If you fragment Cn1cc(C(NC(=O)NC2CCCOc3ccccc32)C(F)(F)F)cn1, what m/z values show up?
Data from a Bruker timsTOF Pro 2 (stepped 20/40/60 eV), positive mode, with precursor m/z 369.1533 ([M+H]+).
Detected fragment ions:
**> 30 %** 91.054 [C7H7+] 147.081 [C10H11O+]
**5–30 %** 107.049 [C7H7O+] 119.086 [C9H11+] 132.057 163.048 [C6H6F3N2+] 223.080 [C7H10F3N4O+]
**≤ 5 %** 83.060 [C4H7N2+] 113.051 129.070 [C10H9+]
